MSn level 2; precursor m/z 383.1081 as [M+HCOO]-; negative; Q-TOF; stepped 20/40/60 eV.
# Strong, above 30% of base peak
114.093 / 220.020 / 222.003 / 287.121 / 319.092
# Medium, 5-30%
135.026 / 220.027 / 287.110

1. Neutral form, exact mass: 338.1100
2. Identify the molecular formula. C16H19FN2O3S
3. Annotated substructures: amide, benzene ring, aryl fluoride
4. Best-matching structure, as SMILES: CC(C)CNC(=O)CS(=O)Cc1coc(-c2cccc(F)c2)n1
